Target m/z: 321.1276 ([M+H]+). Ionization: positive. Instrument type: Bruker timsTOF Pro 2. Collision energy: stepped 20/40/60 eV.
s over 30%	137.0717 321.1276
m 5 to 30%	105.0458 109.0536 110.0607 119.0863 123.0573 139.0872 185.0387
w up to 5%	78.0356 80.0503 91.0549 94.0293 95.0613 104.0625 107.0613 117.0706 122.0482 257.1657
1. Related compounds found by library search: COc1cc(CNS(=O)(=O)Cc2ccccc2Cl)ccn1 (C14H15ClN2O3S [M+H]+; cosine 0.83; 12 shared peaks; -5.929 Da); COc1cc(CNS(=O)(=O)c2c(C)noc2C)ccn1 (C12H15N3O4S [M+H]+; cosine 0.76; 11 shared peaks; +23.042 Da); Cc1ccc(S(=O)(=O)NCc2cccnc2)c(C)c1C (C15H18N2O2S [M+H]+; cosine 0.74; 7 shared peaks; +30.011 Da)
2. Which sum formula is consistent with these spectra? C16H20N2O3S
3. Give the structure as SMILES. C(NS(=O)(=O)Cc1ccc(C)c(C)c1)c1ccnc(OC)c1
